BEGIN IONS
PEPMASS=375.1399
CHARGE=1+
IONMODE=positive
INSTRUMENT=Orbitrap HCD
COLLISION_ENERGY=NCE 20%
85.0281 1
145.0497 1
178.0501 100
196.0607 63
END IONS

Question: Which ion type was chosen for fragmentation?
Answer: [M+NH4]+
Question: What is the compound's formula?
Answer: C15H19NO9
Question: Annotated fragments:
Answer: 196.0607 C9H10NO4+; 178.0501 C9H8NO3+
Question: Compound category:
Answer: Organic oxygen compounds > Organooxygen compounds > Carbohydrates and carbohydrate conjugates
Question: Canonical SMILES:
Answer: COc1ccc2c(c1)OC(OC1OC(CO)C(O)C(O)C1O)C(=O)N2
Question: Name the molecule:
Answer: (2S,3R,4S,5S,6R)-2-[[(2R)-3-hydroxy-7-methoxy-2H-1,4-benzoxazin-2-yl]oxy]-6-(hydroxymethyl)oxane-3,4,5-triol
Question: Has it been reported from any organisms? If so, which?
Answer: Zea mays
